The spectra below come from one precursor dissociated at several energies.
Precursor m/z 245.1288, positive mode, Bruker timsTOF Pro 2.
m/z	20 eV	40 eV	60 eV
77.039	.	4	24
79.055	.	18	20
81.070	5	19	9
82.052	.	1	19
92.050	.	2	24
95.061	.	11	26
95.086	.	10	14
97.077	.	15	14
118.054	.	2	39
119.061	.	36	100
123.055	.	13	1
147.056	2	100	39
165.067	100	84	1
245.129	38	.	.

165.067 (C8H9N2O2+) dominates at low energy and 119.061 (C7H7N2+) at high energy.
{"adduct": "[M+H-CH3OH]+", "fragments": "165.067 C8H9N2O2+, 147.056 C8H7N2O+, 123.055 C6H7N2O+, 119.061 C7H7N2+, 118.054 C7H6N2+, 97.077 C5H9N2+, 95.086 C7H11+, 95.061 C5H7N2+", "formula": "C15H20N2O3", "smiles": "COC(=O)c1[nH]c(C)cc1NC(=O)C1C2CCCCC21"}
